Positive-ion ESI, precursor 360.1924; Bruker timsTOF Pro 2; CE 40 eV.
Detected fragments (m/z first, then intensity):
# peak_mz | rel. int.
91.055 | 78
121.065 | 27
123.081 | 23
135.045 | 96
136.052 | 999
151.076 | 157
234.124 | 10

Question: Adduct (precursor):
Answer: [M+H]+
Question: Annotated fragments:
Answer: 151.076 C9H11O2+, 136.052 C6H6N3O+, 135.045 C8H7O2+
Question: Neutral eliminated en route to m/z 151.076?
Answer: C10H15N3O2
Question: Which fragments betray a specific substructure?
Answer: 91.055 = benzyl/tropylium
Question: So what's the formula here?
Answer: C19H25N3O4
Question: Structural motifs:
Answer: amide, methoxy, benzene ring, pyrazole
Question: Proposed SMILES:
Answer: COc1cccc(Cn2nccc2NC(=O)CCC2CCCO2)c1OC
